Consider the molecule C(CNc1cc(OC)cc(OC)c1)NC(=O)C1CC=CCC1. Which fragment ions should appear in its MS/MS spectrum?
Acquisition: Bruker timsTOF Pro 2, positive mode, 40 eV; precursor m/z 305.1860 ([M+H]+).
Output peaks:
#M/Z|Height|ion
79.054|7|C6H7+
81.070|26|C6H9+
98.060|100|C5H8NO+
108.081|3|C7H10N+
124.076|6|C7H10NO+
152.108|71|C9H14NO+
154.087|8|C8H12NO2+
165.078|5|C9H11NO2+
180.102|9|C10H14NO2+
234.113|3|C13H16NO3+
